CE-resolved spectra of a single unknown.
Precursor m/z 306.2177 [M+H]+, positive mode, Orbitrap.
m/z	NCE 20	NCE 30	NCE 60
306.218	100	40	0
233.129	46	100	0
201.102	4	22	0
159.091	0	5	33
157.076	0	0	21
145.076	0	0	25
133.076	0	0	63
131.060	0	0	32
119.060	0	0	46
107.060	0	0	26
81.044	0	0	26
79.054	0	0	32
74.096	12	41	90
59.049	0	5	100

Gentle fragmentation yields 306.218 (C17H28N3O2+) as the main ion, while stronger fragmentation makes 59.049 (C3H7O+) the main ion.
Fragments	233.129 C13H17N2O2+, 201.102 C12H13N2O+, 159.091 C10H11N2+, 157.076 C10H9N2+, 145.076 C9H9N2+, 133.076 C8H9N2+, 131.060 C8H7N2+, 119.060 C7H7N2+
Formula	C17H27N3O2
Smiles	n1ccc(C23CCC(C2)C3C(=O)N(CC)CC)n1CCOC
